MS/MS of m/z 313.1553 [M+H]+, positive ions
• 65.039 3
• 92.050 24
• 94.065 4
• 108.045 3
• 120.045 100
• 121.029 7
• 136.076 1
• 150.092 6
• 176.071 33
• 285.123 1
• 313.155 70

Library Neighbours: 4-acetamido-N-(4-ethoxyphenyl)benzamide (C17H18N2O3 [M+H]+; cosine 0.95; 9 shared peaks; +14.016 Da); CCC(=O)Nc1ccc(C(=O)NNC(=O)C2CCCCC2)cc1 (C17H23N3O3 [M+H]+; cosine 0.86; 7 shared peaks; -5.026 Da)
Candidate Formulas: C15H21FN2O4 (-1.6 ppm), C18H20N2O3 (+2.0 ppm), C8H18F2N8O3 (+3.3 ppm), C13H29ClN2S2 (+6.3 ppm); 37 CHNOPSFCl formulas within 10 ppm
Formula: C18H20N2O3
Smiles: CCOc1ccc(NC(=O)c2ccc(NC(=O)CC)cc2)cc1
Name: N-(4-ethoxyphenyl)-4-propanamidobenzamide
Instrument: Bruker timsTOF Pro 2
Collision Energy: 20/40/60 eV combined
Ccs: 183.9
